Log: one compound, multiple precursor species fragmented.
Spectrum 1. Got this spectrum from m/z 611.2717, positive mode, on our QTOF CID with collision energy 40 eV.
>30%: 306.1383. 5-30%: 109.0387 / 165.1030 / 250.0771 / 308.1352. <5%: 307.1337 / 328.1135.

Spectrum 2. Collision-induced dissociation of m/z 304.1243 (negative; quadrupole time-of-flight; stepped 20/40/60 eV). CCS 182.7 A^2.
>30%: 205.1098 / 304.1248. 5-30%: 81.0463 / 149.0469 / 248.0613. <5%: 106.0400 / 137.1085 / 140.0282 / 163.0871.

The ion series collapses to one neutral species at 305.1322 from 611.2717 as [2M+H]+; 305.1316 from 304.1243 as [M-H]-.
1. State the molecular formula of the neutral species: C14H19N5OS
2. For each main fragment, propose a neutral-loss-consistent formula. from the [2M+H]+ precursor, 306.1383 C14H20N5OS+; 250.0771 C10H12N5OS+; 165.1030 C9H13N2O+; 109.0387 C5H5N2O+
3. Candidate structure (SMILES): CC(C)(C)n1ncc(C(=O)Nc2nnc(C3CC3)s2)c1C
